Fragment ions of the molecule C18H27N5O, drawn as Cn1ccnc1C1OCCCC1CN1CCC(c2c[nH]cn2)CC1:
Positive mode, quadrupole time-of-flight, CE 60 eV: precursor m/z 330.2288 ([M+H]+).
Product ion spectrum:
```
#1 (70.0651,0.17) = C4H8N+
#2 (77.0388,0.07) = C6H5+
#3 (79.0541,0.07) = C6H7+
#4 (81.0450,0.13) = C4H5N2+
#5 (83.0603,0.23) = C4H7N2+
#6 (93.0451,0.06) = C5H5N2+
#7 (94.0653,0.24) = C6H8N+
#8 (95.0601,0.10) = C5H7N2+
#9 (96.0681,0.08) = C5H8N2+
#10 (97.0647,0.13) = C6H9O+
#11 (106.0527,0.08) = C6H6N2+
#12 (111.0554,0.52) = C5H7N2O+
#13 (121.0763,1.00) = C7H9N2+
#14 (123.0917,0.08) = C7H11N2+
#15 (133.0770,0.10) = C8H9N2+
#16 (135.0925,0.06) = C8H11N2+
#17 (149.1080,0.06) = C9H13N2+
#18 (151.0868,0.09) = C8H11N2O+
#19 (164.1194,0.07) = C9H14N3+
#20 (179.1183,0.59) = C10H15N2O+
```
